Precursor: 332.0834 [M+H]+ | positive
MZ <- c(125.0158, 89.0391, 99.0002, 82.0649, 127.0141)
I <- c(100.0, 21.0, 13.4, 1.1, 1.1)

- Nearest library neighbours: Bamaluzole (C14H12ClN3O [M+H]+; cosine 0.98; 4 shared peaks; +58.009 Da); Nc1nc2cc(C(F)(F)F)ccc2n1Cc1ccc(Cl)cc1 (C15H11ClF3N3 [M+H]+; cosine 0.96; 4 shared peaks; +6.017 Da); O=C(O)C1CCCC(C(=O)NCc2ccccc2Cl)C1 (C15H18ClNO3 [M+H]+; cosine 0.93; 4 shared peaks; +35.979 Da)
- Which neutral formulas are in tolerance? C13H18ClN3O3S (+1.2 ppm), C11H9N9O4 (-4.9 ppm), C9H16F2N3O6P (+5.0 ppm); 76 CHNOPSFCl formulas within 10 ppm
- Molecular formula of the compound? C13H18ClN3O3S
- For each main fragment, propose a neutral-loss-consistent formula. 125.0158 C7H6Cl+; 89.0391 C7H5+
- Which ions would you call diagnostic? 125.0158 = chlorobenzyl
- Translate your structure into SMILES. Cc1cc(Cl)ccc1S(=O)(=O)NCC1CCN(C(N)=O)C1
- Compound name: 3-[(4-chloro-2-methylbenzenesulfonamido)methyl]pyrrolidine-1-carboxamide
- Instrument: Bruker timsTOF Pro 2
- Collision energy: 60 eV
- CCS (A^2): 172.1
